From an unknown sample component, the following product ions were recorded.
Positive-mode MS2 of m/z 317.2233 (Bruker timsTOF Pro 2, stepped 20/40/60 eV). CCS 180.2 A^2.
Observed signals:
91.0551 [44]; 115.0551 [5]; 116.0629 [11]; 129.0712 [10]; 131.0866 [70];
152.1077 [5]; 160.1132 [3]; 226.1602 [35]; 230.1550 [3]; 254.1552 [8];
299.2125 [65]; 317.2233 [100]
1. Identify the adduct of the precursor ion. [M+H]+
2. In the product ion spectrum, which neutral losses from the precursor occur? H2O (water) to 299.2125
3. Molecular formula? C19H28N2O2
4. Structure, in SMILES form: CN(C)C(=O)CC1(O)CCCN(CCC=Cc2ccccc2)C1
